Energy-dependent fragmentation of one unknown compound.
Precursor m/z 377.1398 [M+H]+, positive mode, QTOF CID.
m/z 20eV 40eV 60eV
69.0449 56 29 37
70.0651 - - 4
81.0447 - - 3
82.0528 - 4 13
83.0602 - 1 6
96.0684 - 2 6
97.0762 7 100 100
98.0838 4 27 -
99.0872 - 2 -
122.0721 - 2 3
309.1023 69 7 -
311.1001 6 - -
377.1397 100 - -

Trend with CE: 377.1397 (C16H21N6O3S+) dominant early, 97.0762 (C5H9N2+) dominant late.
Q: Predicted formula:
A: C16H20N6O3S
Q: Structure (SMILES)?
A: CCc1noc2ncc(S(=O)(=O)N3CCN(C)C(c4ncc[nH]4)C3)cc12
